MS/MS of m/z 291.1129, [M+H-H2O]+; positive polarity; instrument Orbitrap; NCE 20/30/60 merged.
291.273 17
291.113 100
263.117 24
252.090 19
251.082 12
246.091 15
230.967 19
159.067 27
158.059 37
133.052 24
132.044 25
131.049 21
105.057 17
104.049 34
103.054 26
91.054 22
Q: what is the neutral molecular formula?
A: C18H16N2O3
Q: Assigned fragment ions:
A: 159.067 C10H9NO+; 158.059 C10H8NO+; 104.049 C7H6N+
Q: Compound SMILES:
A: c1cccc(C=NNC(=O)C(O)c2ccccc2)c1OCC#C
Q: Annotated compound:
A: 2-hydroxy-2-phenyl-N'-[2-(2-propynyloxy)benzylidene]acetohydrazide
